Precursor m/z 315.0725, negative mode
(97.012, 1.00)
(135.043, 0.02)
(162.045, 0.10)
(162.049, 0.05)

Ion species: [M-H]-. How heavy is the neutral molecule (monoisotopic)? 316.0794. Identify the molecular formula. C15H13FN4OS. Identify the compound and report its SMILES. Cc1ccsc1C(=O)NCc1nc(-c2ccc(F)cc2)n[nH]1. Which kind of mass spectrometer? Bruker timsTOF Pro 2. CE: 60 eV. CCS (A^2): 176.7.
